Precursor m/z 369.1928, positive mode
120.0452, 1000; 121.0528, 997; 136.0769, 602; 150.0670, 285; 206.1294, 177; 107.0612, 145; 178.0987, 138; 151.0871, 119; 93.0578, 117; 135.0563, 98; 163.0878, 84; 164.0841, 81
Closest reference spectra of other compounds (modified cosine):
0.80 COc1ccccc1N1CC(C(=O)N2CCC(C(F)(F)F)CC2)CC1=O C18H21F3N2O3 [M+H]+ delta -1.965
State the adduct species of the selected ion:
[M+H]+
Deduce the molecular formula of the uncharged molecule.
C20H24N4O3
Groups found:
lactam, methoxy, tertiary amine, benzene ring, pyrimidine
Annotation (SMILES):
CCn1cnc2c(c1=O)CCN(C1CCN(c3ccccc3OC)C1=O)C2
Which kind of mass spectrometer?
Bruker timsTOF Pro 2
Collision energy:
60 eV
CCS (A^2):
192.2
